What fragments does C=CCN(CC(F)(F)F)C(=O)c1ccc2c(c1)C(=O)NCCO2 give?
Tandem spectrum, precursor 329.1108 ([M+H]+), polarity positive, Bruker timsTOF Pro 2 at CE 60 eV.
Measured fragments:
tall [above 30% of base peak]: 147.0083 [C8H3O3+]
medium [5-30%]: 77.0397 / 79.0190 / 91.0190 / 106.0660 / 117.0217 / 118.0289 [C7H4NO+] / 119.0135 / 162.0561 / 190.0503 [C10H8NO3+] / 200.0330 [C9H5F3NO+] / 228.0271 [C10H5F3NO2+]
CCS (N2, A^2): 170.3
